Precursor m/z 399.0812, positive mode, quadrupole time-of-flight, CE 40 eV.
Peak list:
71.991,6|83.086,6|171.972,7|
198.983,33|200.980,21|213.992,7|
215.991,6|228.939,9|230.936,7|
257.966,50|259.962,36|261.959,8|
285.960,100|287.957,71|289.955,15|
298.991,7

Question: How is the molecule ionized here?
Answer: [M+H]+
Question: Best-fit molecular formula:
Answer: C17H20Cl2N4OS
Question: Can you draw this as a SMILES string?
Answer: c1cc(Cl)cc(Cl)c1-c1nnc(SCC(=O)NC)n1C1CCCCC1
